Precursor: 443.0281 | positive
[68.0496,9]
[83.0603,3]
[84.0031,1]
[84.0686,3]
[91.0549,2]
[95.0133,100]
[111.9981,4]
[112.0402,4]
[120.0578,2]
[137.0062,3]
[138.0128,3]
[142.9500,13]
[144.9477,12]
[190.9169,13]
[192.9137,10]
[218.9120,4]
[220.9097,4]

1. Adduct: [M+H]+
2. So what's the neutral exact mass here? 442.0198
3. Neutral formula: C17H19BrN2O5S
4. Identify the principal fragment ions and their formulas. 218.9120 C6H4BrO2S+; 190.9169 C5H4BrOS+; 142.9500 C5H4Br+; 138.0128 C7H6OS+; 137.0062 C7H5OS+; 112.0402 C5H6NO2+; 95.0133 C5H3O2+; 68.0496 C4H6N+
5. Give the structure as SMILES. CCOc1ccc(Br)cc1S(=O)(=O)N1CCN(C(=O)c2ccco2)CC1
6. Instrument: Bruker timsTOF Pro 2
7. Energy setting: 60 eV
8. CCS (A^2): 190.7
